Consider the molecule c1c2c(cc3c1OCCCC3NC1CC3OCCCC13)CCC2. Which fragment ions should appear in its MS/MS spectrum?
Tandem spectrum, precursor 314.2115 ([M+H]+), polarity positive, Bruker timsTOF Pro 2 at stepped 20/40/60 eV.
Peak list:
DOMINANT, 30-100%	187.112 [C13H15O+]
INTERMEDIATE, 5-30%	131.086 [C10H11+]	159.081 [C11H11O+]	159.117 [C12H15+]
MINOR, 0-5%	91.055 [C7H7+]	117.070 [C9H9+]	145.065 [C10H9O+]	147.081 [C10H11O+]
CCS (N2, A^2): 178.0
